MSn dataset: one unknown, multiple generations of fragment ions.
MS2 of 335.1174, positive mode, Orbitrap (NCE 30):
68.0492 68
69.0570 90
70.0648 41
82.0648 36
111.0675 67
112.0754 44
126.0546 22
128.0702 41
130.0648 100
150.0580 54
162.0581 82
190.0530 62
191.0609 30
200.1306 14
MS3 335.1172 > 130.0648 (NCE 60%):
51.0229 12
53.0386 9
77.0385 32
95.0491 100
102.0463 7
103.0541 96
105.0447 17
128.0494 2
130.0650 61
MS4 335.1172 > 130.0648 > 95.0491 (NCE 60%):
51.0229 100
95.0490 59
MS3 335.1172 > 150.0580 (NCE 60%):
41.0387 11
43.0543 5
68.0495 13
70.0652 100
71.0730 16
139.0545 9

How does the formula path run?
C15H19N4O3S+ -(C10H7N3O)-> C5H12NO2S+
Adduct	[M+H]+
Formula	C15H18N4O3S
Smiles	CS(=O)(=O)C1CCN(C(=O)Cn2cc(-c3ccccc3)nn2)C1
